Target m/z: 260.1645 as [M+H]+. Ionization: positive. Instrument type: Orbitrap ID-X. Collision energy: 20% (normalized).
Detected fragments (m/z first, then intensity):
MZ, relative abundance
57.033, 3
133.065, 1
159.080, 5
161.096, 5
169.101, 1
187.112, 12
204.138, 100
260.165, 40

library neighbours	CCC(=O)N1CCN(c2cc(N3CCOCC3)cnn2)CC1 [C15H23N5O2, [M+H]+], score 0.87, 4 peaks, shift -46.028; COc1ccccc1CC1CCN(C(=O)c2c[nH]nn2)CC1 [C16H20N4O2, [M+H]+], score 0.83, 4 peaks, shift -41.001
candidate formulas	C16H21NO2 (0.0 ppm), C6H19F2N7O2 (+1.5 ppm), C13H22FNO3 (-4.4 ppm); 5 CHNOPSFCl formulas within 5 ppm
formula	C16H21NO2
fragments	204.138 C13H18NO+, 187.112 C13H15O+, 161.096 C11H13O+, 159.080 C11H11O+, 57.033 C3H5O+
class	Benzenoids / Indanes
name	Ramelteon
smiles	c12ccc3c(c1CCO2)C(CCNC(=O)CC)CC3
